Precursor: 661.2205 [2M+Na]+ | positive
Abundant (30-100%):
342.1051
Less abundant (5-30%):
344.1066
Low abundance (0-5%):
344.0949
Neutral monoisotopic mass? 319.1155. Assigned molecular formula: C16H18FN3OS. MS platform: Bruker timsTOF Pro 2. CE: 20/40/60 eV combined. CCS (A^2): 243.8.
